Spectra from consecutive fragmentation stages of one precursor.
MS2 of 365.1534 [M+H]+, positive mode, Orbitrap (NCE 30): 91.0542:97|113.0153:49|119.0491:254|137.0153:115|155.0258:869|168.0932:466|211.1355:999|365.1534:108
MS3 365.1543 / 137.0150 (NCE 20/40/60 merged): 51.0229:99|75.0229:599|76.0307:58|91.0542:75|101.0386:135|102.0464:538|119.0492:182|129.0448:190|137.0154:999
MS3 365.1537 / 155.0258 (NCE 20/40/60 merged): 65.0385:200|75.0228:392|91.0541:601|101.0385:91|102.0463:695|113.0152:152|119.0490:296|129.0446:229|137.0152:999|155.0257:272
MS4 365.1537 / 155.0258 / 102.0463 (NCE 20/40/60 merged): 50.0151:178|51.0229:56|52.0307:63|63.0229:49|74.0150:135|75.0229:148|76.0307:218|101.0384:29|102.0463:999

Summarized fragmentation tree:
C18H23ClFN4O+, minus C10H17FN4O gives C8H6Cl+
C18H23ClFN4O+, minus C10H15FN4 gives C8H8ClO+, minus ClH2O gives C8H6+
Question: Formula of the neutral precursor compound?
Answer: C18H22ClFN4O
Question: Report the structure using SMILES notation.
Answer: c1(Cl)ccc(C(CO)N2CCN(c3ncnc(CC)c3F)CC2)cc1
